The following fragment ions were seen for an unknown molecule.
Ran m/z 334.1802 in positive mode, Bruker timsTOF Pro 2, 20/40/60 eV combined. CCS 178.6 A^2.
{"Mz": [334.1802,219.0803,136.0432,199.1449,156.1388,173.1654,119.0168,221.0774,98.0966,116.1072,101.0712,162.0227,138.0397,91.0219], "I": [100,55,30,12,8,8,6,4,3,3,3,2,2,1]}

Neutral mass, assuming [M+H]+: 334.1802 - 1.0073 = 333.1729 Da.
Taking C14H27N3O4S from the 32 candidates at 10 ppm (+2.1 ppm error, RDBE 3).
Fragment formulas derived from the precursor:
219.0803 C8H15N2O3S+, loss of C6H13NO
199.1449 C10H19N2O2+, loss of C4H9NO2S
173.1654 C9H21N2O+, loss of C5H7NO3S
156.1388 C9H18NO+, loss of C5H10N2O3S
136.0432 C4H10NO2S+, loss of C10H18N2O2
119.0168 C4H7O2S+, loss of C10H21N3O2
98.0966 C6H12N+, loss of C8H16N2O4S
Match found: C14H27N3O4S / CC1CN(C(C)CNC(=O)NC2CCS(=O)(=O)C2)CC(C)O1
Without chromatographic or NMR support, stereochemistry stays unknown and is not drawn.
